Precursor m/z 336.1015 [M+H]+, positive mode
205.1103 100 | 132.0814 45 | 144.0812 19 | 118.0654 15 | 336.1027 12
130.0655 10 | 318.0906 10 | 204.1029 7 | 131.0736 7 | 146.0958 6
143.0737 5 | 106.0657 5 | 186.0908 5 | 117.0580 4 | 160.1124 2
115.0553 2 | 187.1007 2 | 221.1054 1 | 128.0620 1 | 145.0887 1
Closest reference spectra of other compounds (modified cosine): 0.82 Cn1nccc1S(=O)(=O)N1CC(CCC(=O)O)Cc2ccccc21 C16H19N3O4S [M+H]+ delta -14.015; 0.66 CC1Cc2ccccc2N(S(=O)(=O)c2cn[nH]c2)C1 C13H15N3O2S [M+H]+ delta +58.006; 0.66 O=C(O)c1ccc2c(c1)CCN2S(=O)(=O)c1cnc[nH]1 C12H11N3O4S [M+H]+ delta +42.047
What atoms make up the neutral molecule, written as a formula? C15H17N3O4S
Molecular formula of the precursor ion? C15H18N3O4S+
Write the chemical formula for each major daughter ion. 318.0906 C15H16N3O3S+, 205.1103 C12H15NO2+, 204.1029 C12H14NO2+, 144.0812 C10H10N+, 132.0814 C9H10N+, 131.0736 C9H9N+, 130.0655 C9H8N+, 118.0654 C8H8N+
Give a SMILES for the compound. c1ccc2c(c1)N(S(=O)(=O)c1c[nH]cn1)CC(CCC(=O)O)C2
What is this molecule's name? 3-[1-(1H-imidazole-4-sulfonyl)-1,2,3,4-tetrahydroquinolin-3-yl]propanoic acid
Instrument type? Bruker timsTOF Pro 2
Collision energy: stepped 20/40/60 eV
Collision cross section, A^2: 169.7
